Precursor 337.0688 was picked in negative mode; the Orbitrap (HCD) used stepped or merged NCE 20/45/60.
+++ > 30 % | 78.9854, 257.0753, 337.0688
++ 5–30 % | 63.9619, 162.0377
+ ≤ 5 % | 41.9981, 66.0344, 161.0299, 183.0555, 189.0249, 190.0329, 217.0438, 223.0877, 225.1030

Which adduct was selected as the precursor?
[M-H]-
If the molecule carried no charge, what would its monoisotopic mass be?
338.0759
Looking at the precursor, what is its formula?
C15H17N2O3S2-
Interpreted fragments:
257.0753 C14H13N2OS-; 78.9854 CH3O2S-; 63.9619 O2S-
Looking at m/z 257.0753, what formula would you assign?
C14H13N2OS-
What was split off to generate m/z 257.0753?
CH4O2S
Identify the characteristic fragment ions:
41.9981 = cyanate
Chemical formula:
C15H18N2O3S2
RDBE:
8
Structural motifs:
amide, pyrrolidine, thiophene
Annotation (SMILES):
c1[nH]cc(-c2ccc(C)s2)c1C(=O)N1CCC(S(C)(=O)=O)C1
